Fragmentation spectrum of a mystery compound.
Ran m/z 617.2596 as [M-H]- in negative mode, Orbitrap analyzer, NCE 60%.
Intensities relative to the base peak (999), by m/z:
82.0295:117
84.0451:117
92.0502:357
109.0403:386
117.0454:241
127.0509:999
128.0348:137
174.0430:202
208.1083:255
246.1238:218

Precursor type [M-H]-; M(neutral) = 617.2596 + 1.0073 = 618.2669 Da.
Candidate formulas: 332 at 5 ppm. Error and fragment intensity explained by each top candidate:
C23H39ClF4N8O5 +0.1 ppm, 100%
C27H43ClN4O10 +0.2 ppm, 100%
C26H43N4O11P +0.5 ppm, 100%
C31H37F3N4O6 +0.6 ppm, 100%
C33H38N4O8 -3.4 ppm, 100%
Parsimony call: C33H38N4O8 (-3.4 ppm, RDBE 17) beats C27H43ClN4O10, which covers the fragments equally but needs more heteroatom kinds.
Can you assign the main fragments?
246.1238 C13H16N3O2-, loss of C20H21NO6
127.0509 C5H7N2O2-, loss of C28H30N2O6
117.0454 C7H5N2-, loss of C26H32N2O8
109.0403 C5H5N2O-, loss of C28H32N2O7
92.0502 C6H6N-, loss of C27H31N3O8
Q: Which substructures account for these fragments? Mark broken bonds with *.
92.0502 *Nc1ccccc1
Result: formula C33H38N4O8, SMILES O=C(CCC(NC(=O)OCc1ccccc1)C(=O)O)NCCCCC(NC(=O)OCc1ccccc1)C(=O)Nc1ccccc1
